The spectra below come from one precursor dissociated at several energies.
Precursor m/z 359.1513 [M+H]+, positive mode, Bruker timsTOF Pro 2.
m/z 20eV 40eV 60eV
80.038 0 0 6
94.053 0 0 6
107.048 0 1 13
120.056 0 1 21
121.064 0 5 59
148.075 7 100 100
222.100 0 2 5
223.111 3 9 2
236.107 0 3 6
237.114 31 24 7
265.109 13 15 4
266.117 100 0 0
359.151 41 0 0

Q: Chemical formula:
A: C21H18N4O2
Q: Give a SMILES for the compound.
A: c1nc2[nH]nc(C)c2cc1NC(=O)C(Oc1ccccc1)c1ccccc1
